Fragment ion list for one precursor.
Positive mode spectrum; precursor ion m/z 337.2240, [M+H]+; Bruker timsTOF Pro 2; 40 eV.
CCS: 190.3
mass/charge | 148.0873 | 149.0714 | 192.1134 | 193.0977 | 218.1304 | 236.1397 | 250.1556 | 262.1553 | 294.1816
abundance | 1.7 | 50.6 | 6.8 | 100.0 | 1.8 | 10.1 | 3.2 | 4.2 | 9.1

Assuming [M+H]+, subtracting the adduct gives 337.2240 - 1.0073 = 336.2167 Da for the neutral.
We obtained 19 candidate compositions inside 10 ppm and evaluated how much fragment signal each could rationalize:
C10H28N10OS -0.3 ppm, 68%
C17H28N4O3 +1.7 ppm, 100%
C12H29ClN8O +4.3 ppm, 68%
C12H26F2N8O -9.0 ppm, 60%
C13H24N10O +9.7 ppm, 100%
The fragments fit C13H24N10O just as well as C17H28N4O3, but the true formula is C17H28N4O3 (+1.7 ppm, RDBE 6).
The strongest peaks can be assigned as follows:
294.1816 C15H24N3O3+, loss of C2H5N
236.1397 C12H18N3O2+, loss of C5H11NO
193.0977 C10H13N2O2+, loss of C7H16N2O
192.1134 C10H14N3O+, loss of C7H15NO2
149.0714 C8H9N2O+, loss of C9H20N2O2
Which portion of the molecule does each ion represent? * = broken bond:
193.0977 *C(=O)c1nn(C)c2c1CC(C)OC2C
The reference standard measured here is rac-1-(2-methoxyethyl)-4-[(5R,7S)-1,5,7-trimethyl-1H,4H,5H,7H-pyrano[3,4-c]pyrazole-3-carbonyl]piperazine, C17H28N4O3, Cn1nc(C(=O)N2CCN(CCOC)CC2)c2c1C(C)OC(C)C2.
